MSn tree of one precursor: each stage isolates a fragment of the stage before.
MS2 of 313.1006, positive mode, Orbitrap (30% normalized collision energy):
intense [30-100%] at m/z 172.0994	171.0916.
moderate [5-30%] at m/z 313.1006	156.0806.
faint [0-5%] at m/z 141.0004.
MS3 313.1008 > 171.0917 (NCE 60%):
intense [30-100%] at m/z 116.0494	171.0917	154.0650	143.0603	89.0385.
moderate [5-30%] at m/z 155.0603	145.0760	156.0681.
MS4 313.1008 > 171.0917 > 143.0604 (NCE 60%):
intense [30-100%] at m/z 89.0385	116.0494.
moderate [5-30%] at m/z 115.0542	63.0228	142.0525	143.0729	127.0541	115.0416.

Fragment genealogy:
C17H17N2O2S+ -(C6H6O2S)-> C11H11N2+ -(C2H4)-> C9H7N2+
{"adduct": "[M+H]+", "formula": "C17H16N2O2S", "smiles": "Nc1cccc2c1c1c(n2S(=O)(=O)c2ccccc2)CCC1"}
